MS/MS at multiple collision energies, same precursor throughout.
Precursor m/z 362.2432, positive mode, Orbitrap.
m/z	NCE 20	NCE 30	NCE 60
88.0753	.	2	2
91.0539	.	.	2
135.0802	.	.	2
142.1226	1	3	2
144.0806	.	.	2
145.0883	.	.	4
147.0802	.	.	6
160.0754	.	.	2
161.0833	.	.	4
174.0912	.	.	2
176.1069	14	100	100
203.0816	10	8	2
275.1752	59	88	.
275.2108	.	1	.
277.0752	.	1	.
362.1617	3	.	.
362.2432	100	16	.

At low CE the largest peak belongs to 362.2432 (C20H32N3O3+); by high CE, 176.1069 (C11H14NO+) is largest.
ADDUCT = [M+H]+
FRAGMENTS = 275.1752 C16H23N2O2+; 176.1069 C11H14NO+
FORMULA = C20H31N3O3
SMILES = COc1cccc2c1CCN(CC(=O)NCC(C)(C)N1CCOCC1)C2
